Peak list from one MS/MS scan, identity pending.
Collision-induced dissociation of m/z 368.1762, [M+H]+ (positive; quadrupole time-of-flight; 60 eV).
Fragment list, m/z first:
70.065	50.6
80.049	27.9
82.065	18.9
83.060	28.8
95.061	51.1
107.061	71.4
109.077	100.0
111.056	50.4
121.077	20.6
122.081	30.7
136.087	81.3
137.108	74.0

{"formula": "C16H25N5O3S", "groups": "sulfonamide; morpholine; pyrazole", "smiles": "CCc1nn(C)c(CC)c1S(=O)(=O)N1CCOC(c2cnn(C)c2)C1"}
